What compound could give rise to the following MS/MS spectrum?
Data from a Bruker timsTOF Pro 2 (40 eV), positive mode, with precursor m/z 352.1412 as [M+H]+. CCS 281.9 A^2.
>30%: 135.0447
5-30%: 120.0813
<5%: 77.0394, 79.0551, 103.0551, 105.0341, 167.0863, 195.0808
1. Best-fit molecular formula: C18H17N5O3
2. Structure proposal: O=C(NCc1ccc2c(c1)OCO2)C(Cc1ccccc1)n1cnnn1
